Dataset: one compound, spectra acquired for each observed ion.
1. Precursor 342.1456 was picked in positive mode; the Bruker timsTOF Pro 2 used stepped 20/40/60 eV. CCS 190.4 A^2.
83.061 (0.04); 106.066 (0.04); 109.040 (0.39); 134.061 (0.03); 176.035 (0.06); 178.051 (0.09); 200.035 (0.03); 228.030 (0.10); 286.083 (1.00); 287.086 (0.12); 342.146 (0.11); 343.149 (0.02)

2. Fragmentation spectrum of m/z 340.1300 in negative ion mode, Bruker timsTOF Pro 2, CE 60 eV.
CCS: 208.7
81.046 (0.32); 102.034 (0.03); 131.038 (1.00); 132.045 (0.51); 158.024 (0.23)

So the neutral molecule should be 341.1383 from 342.1456 as [M+H]+; 341.1373 from 340.1300 as [M-H]-.
formula: C18H19N3O4
fragments: from the [M-H]- precursor, 158.024 C9H4NO2-, 132.045 C8H6NO-, 131.038 C8H5NO-, 81.046 C4H5N2-
smiles: Cc1c(C(=O)Nc2ccc3oc(C(=O)O)cc3c2)cnn1C(C)(C)C
